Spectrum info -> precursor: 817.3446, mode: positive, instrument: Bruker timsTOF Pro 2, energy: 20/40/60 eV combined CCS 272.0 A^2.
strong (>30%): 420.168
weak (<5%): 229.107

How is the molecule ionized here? [2M+Na]+
What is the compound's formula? C17H27N5O4S
